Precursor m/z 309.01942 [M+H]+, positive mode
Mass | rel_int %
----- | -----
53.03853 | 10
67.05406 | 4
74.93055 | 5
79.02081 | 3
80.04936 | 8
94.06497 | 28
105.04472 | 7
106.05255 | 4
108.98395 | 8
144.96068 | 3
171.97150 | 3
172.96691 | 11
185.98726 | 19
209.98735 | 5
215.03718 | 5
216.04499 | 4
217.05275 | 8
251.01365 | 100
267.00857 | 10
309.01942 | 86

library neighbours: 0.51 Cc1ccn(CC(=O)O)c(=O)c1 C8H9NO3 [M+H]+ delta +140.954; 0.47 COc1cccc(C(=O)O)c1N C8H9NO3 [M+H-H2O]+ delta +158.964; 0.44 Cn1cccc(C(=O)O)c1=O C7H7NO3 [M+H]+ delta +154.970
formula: C14H10Cl2N2O2
fragments: 267.00857 C12H9Cl2N2O+; 251.01365 C12H9Cl2N2+; 217.05275 C12H10ClN2+; 108.98395 C6H2Cl+; 105.04472 C6H5N2+
smiles: Cc1cc(=O)oc2c1c(C)nn2-c1cc(Cl)ccc1Cl
instrument: Orbitrap ID-X, MSn scans merged into one pseudo-MS2
collision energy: stepped or merged NCE 20/40/45/60
